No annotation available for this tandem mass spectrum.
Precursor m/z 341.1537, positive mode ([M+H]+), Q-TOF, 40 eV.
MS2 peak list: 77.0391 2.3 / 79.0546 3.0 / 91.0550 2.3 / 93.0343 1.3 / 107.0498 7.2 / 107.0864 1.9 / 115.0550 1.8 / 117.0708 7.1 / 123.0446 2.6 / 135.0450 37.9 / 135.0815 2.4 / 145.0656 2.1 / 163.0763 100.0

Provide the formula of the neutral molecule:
C16H24N2O4S
What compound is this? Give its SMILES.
CS(=O)(=O)N1CCCC(NCc2cccc3c2OCCCO3)C1
What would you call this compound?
N-[(3,4-dihydro-2H-1,5-benzodioxepin-6-yl)methyl]-1-methanesulfonylpiperidin-3-amine
